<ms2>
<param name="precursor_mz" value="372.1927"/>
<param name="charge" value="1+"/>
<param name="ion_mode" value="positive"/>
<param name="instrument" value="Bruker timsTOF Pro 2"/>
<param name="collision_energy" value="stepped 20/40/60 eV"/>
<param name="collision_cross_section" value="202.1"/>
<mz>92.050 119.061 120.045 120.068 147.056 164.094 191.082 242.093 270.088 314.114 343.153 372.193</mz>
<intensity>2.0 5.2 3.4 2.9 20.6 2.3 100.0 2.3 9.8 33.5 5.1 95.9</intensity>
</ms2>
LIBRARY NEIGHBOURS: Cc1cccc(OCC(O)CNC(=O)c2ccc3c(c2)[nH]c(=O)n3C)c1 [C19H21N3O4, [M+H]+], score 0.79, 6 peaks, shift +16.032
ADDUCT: [M+H]+
FORMULA: C20H25N3O4
FRAGMENTS: 314.114 C16H16N3O4+, 191.082 C10H11N2O2+, 147.056 C8H7N2O+
SMILES: CCOc1ccc(OCC)c(NC(=O)c2ccc(N3CCOCC3)nc2)c1
NAME: N-(2,5-diethoxyphenyl)-6-(morpholin-4-yl)pyridine-3-carboxamide
